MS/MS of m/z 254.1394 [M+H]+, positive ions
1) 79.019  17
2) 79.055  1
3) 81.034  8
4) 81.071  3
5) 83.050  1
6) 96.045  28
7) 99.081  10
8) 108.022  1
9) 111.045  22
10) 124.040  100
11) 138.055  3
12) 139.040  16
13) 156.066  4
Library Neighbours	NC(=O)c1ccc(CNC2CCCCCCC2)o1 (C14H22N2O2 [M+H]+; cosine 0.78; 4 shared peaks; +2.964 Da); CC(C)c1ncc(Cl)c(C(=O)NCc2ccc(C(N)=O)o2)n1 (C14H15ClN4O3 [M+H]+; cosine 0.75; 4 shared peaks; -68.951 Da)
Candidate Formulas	C10H20FNO5 (-1.7 ppm), C14H15N5 (-2.5 ppm), C13H19NO4 (+2.8 ppm), C11H21F2NOS (+3.7 ppm), C11H24FNS2 (-5.1 ppm); 10 CHNOPSFCl formulas within 10 ppm
Formula	C13H19NO4
Fragments	139.040 C7H7O3+, 124.040 C6H6NO2+, 111.045 C6H7O2+, 96.045 C5H6NO+, 79.019 C5H3O+
Smiles	C1OCCCC1(C)NC(=O)c1ccc(COC)o1
Instrument	Bruker timsTOF Pro 2
Collision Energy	40 eV
Ccs	157.6
